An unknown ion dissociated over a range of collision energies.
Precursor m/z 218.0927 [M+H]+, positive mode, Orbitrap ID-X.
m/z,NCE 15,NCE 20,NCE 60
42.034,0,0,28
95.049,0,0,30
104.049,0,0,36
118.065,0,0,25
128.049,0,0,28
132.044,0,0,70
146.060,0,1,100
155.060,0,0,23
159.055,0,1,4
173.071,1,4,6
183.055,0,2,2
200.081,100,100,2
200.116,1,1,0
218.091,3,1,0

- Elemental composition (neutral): C11H11N3O2
- Best-matching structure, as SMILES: c1ccc(Nc2cn(C)nc2C(=O)O)cc1
